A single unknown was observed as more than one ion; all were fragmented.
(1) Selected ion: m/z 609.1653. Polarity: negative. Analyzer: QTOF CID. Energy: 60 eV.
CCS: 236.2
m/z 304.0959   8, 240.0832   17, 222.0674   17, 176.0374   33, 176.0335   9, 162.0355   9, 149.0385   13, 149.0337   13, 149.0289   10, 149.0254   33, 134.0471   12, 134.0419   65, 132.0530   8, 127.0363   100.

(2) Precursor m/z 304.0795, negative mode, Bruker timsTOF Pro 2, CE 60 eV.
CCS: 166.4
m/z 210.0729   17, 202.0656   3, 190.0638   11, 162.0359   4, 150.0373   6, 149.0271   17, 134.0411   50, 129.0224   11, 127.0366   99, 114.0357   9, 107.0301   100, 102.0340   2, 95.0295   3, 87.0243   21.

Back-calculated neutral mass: 305.0863 from 609.1653 as [2M-H]-; 305.0868 from 304.0795 as [M-H]-.
formula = C16H13F2NO3
fragments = from the [2M-H]- precursor, 240.0832 C15H11FNO-, 162.0355 C9H5FNO-, 127.0363 C7H5F2-
smiles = O=C(Cc1cc(F)ccc1F)NCc1cccc(C(=O)O)c1
